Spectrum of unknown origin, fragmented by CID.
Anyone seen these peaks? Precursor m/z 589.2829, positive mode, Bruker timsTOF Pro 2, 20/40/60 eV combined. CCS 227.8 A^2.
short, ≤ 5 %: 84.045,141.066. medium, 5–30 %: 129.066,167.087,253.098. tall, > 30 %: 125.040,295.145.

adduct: [2M+H]+
formula: C15H19FN2O3
groups: amide; lactam; benzene ring; aryl fluoride
smiles: C1(C(=O)NCc2ccc(OC(C)C)c(F)c2)CCC(=O)N1
